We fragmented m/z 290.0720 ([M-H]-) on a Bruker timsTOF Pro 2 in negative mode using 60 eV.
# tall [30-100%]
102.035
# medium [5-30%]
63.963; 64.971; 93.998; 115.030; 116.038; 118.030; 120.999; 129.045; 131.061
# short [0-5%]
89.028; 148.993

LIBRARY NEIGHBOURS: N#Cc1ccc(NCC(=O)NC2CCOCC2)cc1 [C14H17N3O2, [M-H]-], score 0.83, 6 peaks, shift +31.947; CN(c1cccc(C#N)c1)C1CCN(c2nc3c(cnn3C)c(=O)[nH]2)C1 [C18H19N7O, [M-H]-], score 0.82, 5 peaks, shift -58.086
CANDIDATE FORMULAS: C12H10F5N3 (-0.7 ppm), C12H13N5O2S (+1.0 ppm), C9H17ClF3N3S (+3.1 ppm), C6H16Cl2FN7O (+5.3 ppm), C14H14ClN3O2 (+6.3 ppm); 41 CHNOPSFCl formulas within 10 ppm
FORMULA: C12H13N5O2S
SMILES: Cc1n[nH]c(CN(C)S(=O)(=O)c2cccc(C#N)c2)n1
